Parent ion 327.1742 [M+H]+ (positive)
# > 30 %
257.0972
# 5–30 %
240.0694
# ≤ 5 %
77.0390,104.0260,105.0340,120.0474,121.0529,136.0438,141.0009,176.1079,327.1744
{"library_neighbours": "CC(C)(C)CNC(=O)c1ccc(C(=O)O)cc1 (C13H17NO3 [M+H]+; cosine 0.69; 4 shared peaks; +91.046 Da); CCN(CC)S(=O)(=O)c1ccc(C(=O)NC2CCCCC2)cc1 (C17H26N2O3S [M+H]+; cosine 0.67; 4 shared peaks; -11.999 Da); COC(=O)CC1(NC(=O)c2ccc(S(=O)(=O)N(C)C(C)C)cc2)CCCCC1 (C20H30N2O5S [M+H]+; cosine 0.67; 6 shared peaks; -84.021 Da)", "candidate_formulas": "C16H26N2O3S (+1.6 ppm), C12H26N2O8 (-6.1 ppm), C9H23FN8O2S (+6.3 ppm); 38 CHNOPSFCl formulas within 10 ppm", "formula": "C16H26N2O3S", "fragments": "257.0972 C11H17N2O3S+; 240.0694 C11H14NO3S+; 121.0529 C7H7NO+", "diagnostic_ions": "105.0340 = benzoyl, 77.0390 = phenyl", "rdbe": "5", "name": "4-(diethylsulfamoyl)-N-(2-methylbutan-2-yl)benzamide", "smiles": "CCN(CC)S(=O)(=O)c1ccc(C(=O)NC(C)(C)CC)cc1", "instrument": "Bruker timsTOF Pro 2", "collision_energy": "20/40/60 eV combined", "ccs": "204.7"}
